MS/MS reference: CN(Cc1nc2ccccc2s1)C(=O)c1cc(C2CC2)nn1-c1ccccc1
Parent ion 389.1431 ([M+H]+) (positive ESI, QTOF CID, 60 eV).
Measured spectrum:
77.0390:12 89.0389:9 104.0499:11 116.0501:21 117.0595:11 129.0677:14 143.0608:12 143.0735:11 148.0221:23 155.0612:17 156.0809:10 168.0684:25 182.0842:14 211.0872:100
CCS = 192.9
